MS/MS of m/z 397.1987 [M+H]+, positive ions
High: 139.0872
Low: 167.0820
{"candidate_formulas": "C14H29ClF4N4O2 (-0.2 ppm), C20H24N6O3 (+1.1 ppm), C16H28F3N4O2P (+3.1 ppm), C16H30ClFN4O4 (-6.4 ppm); 86 CHNOPSFCl formulas within 10 ppm", "formula": "C20H24N6O3", "precursor_ion": "C20H25N6O3+", "fragments": "139.0872 C7H11N2O+", "smiles": "O=C(CN1CCN(C2CC2)C1=O)N1CCC(c2nc(-c3ccccn3)no2)CC1", "instrument": "Bruker timsTOF Pro 2", "collision_energy": "40 eV", "ccs": "186.5"}
